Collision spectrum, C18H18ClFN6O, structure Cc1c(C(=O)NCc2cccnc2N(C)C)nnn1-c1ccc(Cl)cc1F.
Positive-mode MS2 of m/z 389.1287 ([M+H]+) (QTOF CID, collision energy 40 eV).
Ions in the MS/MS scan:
Peak m/z  Relative  Annotation
135.092   100.0     C8H11N2+
92.050    21.6      C6H6N+
123.092   18.4      C7H11N2+
170.017   8.0
210.012   3.1
182.017   2.4
